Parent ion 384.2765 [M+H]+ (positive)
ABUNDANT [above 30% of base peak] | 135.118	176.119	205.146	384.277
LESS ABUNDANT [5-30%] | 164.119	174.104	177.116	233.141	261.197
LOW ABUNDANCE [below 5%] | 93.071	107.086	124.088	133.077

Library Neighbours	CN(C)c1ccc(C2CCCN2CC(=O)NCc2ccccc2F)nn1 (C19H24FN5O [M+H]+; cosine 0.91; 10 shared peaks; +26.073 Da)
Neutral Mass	383.2685
Formula	C22H33N5O
Smiles	CN(C)c1ccc(C2CCCN2CC(=O)NC2C3CC4CC(C3)CC2C4)nn1
Name	N-(adamantan-2-yl)-2-{2-[6-(dimethylamino)pyridazin-3-yl]pyrrolidin-1-yl}acetamide
Instrument	Bruker timsTOF Pro 2
Collision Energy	20/40/60 eV combined
Ccs	202.2
